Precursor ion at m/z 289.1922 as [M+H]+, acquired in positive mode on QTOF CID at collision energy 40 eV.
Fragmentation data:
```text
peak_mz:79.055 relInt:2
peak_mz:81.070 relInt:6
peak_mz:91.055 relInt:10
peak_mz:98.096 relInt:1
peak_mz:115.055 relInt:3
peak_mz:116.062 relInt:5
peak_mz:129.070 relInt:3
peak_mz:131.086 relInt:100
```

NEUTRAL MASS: 288.1838
FORMULA: C17H24N2O2
DIAGNOSTIC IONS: 91.055 = benzyl/tropylium
RDBE: 7
SMILES: Cc1cccc2c1CCC2NC(=O)NC(C)(CO)C1CC1
